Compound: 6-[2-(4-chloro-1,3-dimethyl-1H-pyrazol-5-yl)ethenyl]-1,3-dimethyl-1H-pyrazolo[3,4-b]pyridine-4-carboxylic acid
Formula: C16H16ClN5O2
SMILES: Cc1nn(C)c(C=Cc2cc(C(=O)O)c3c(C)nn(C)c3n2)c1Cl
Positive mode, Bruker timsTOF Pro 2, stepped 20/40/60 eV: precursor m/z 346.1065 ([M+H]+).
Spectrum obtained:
strong (>30%): 346.1068 [C16H17ClN5O2+]
medium (5-30%): 264.1247 [C15H14N5+] 265.1320 [C15H15N5+] 266.1406 [C15H16N5+] 310.1305 [C16H16N5O2+]
weak (<5%): 216.0774 [C11H10N3O2+] 222.1035 223.1003 242.0928 250.1092 [C14H12N5+] 269.1044 292.1192 [C16H14N5O+]
